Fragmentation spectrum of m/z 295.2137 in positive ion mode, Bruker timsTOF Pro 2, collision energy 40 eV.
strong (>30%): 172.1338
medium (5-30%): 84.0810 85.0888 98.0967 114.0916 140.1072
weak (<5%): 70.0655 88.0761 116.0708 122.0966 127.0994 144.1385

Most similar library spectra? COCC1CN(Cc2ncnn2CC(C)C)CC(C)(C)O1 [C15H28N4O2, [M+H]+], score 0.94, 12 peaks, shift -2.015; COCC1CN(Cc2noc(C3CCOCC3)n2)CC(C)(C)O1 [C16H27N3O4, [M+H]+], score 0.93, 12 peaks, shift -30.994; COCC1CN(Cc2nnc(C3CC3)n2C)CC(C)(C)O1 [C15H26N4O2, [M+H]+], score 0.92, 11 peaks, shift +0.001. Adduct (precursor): [M+H]+. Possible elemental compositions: C12H27FN4O3 (-1.0 ppm), C13H31N2O3P (-2.7 ppm), C15H26N4O2 (+2.9 ppm), C8H23FN10O (+8.1 ppm); 10 CHNOPSFCl formulas within 10 ppm. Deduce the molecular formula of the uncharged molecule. C15H26N4O2. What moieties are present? methoxy; tertiary amine; morpholine. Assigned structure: COCC1CN(Cc2nnc3n2CCCC3)CC(C)(C)O1.
